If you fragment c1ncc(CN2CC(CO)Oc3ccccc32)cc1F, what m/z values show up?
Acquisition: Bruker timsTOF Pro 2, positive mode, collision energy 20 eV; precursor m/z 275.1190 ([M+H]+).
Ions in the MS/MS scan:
112.056 100
165.079 58
164.071 26
275.120 19
111.049 5
146.061 3
178.087 2
